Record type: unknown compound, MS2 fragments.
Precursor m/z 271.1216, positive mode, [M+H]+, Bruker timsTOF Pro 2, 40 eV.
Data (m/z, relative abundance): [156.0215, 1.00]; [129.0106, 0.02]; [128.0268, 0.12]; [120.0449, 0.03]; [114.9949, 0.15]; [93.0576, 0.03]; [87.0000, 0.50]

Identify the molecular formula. C13H19ClN2O2. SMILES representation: COc1ncc(CN2CCC(O)CC2C)cc1Cl.
